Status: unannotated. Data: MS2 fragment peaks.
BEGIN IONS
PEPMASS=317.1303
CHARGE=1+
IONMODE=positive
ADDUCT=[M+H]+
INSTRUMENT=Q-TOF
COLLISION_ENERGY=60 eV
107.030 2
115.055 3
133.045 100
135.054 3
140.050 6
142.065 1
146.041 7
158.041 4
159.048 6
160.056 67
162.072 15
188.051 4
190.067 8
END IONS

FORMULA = C17H17FN2O3
SMILES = Cc1nc2cc(F)ccc2cc1C(=O)N1CCCC(C(=O)O)C1
NAME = 1-(7-fluoro-2-methylquinoline-3-carbonyl)piperidine-3-carboxylic acid
